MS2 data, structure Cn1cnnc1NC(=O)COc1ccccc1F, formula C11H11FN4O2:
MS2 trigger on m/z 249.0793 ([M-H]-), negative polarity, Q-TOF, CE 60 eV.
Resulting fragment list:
strong (>30%): 111.026 [C6H4FO-]
medium (5-30%): 117.046 91.020
weak (<5%): 135.035
CCS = 156.2
